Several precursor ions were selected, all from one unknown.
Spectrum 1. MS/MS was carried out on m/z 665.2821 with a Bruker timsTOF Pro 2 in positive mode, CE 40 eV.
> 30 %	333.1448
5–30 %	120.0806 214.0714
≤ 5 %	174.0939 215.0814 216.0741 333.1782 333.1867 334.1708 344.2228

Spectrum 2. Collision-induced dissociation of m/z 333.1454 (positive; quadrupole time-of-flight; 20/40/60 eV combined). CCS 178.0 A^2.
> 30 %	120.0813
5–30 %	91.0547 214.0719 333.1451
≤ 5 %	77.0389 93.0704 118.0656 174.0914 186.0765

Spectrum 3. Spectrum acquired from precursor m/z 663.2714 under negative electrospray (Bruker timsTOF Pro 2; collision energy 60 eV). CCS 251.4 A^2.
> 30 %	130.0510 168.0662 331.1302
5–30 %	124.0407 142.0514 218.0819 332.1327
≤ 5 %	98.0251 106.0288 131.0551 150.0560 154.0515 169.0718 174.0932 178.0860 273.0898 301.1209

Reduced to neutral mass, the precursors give 332.1374 from 665.2821 as [2M+H]+, 332.1381 from 333.1454 as [M+H]+, 332.1393 from 663.2714 as [2M-H]-.
Formula	C17H20N2O5
Fragments	from the [2M-H]- precursor, 331.1302 C17H19N2O5-; 168.0662 C8H10NO3-; 142.0514 C6H8NO3-; 130.0510 C5H8NO3-; 124.0407 C6H6NO2-
Smiles	Cc1ccc(N2CC(C(=O)N3CCOC(C(=O)O)C3)CC2=O)cc1
